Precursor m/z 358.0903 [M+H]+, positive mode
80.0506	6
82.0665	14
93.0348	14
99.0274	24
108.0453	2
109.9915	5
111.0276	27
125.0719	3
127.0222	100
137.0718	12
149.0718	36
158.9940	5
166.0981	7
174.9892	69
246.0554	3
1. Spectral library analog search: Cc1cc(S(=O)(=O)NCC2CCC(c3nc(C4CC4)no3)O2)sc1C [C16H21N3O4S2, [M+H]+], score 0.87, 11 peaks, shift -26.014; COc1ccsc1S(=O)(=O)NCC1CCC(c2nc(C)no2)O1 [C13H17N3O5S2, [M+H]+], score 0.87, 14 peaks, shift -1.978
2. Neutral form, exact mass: 357.0817
3. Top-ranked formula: C14H19N3O4S2
4. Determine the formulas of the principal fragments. 174.9892 C6H7O2S2+, 149.0718 C8H9N2O+, 111.0276 C6H7S+
5. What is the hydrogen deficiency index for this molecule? 7
6. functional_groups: sulfonamide; thiophene
7. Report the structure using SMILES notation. Cc1noc(C2CCC(CNS(=O)(=O)c3cc(C)c(C)s3)O2)n1
8. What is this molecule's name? 4,5-dimethyl-N-{[(2R,5S)-5-(3-methyl-1,2,4-oxadiazol-5-yl)oxolan-2-yl]methyl}thiophene-2-sulfonamide
9. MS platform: Bruker timsTOF Pro 2
10. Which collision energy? 40 eV
11. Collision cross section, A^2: 177.8
